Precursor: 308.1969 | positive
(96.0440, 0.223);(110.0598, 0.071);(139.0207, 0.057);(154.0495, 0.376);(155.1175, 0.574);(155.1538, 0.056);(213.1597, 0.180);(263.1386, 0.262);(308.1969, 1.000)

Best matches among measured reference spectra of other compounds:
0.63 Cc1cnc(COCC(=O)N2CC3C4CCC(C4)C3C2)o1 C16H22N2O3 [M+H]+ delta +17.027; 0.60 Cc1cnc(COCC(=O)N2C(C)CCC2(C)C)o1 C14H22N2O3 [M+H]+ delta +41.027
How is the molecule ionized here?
[M+H]+
Mass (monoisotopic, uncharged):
307.1896
Neutral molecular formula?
C16H25N3O3
Assign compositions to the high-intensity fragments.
263.1386 C14H19N2O3+; 213.1597 C11H21N2O2+; 155.1538 C9H19N2+; 155.1175 C8H15N2O+; 154.0495 C7H8NO3+; 110.0598 C6H8NO+; 96.0440 C5H6NO+
RDBE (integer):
6
Substructures:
amide, tertiary amine, piperidine, pyrrolidine
Canonical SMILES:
Cc1cnc(COCC(=O)N2CCC3(CCCN3C)CC2)o1
MS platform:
Orbitrap ID-X
CE:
20% (normalized)
